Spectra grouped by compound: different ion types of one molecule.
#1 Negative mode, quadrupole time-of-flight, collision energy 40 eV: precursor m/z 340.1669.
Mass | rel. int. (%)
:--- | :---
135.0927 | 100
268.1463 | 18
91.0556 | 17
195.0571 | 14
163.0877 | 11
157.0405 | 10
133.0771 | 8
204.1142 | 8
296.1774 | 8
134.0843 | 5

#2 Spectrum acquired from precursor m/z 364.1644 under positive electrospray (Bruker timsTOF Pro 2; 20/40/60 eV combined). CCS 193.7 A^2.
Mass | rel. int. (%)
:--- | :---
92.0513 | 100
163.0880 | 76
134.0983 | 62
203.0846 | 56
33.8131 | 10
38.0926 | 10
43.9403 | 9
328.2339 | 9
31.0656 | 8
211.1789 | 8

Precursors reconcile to 341.1742 from 340.1669 as [M-H]-; 341.1752 from 364.1644 as [M+Na]+.
Formula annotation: C19H23N3O3. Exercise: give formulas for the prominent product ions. from the [M-H]- precursor, 268.1463 C16H18N3O-; 195.0571 C12H7N2O-; 163.0877 C9H11N2O-; 135.0927 C8H11N2-; 91.0556 C7H7-. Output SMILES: CC1CCn2ncc(C(=O)N(Cc3ccccc3)C(C)C(=O)O)c2C1.
